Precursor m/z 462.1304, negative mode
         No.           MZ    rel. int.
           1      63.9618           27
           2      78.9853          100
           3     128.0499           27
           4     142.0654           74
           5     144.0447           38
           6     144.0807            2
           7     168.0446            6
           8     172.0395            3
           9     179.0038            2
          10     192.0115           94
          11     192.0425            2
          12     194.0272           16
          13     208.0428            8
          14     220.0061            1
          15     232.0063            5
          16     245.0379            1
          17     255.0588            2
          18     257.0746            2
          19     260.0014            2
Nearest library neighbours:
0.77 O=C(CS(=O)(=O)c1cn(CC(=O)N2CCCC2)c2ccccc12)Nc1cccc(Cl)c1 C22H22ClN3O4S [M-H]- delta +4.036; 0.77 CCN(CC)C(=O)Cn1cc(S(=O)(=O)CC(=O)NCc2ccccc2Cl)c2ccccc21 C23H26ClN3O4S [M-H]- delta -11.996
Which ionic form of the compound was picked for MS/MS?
[M-H]-
Elemental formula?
C22H23F2N3O4S
Index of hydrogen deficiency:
12
Identify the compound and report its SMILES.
n1(CC(=O)N(CC)CC)cc(S(=O)(=O)CC(=O)Nc2ccc(F)cc2F)c2ccccc21
MS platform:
Orbitrap ID-X
Collision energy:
60% (normalized)
